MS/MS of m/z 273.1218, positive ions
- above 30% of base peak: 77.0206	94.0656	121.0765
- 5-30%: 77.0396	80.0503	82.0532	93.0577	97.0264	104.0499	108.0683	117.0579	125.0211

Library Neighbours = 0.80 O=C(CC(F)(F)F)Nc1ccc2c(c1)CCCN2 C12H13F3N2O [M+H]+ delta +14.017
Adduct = [M+H]+
Candidate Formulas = C15H19ClF2 (+0.7 ppm), C9H17N6O2P (-2.0 ppm), C10H17ClN6O (-2.6 ppm), C11H20F3O2P (-2.9 ppm), C13H15F3N2O (+3.2 ppm); 29 CHNOPSFCl formulas within 10 ppm
Formula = C13H15F3N2O
Smiles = O=C(CCC(F)(F)F)Nc1ccc2c(c1)CCCN2
Name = 4,4,4-trifluoro-N-(1,2,3,4-tetrahydroquinolin-6-yl)butanamide
Instrument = Bruker timsTOF Pro 2
Collision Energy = 60 eV
Ccs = 168.9
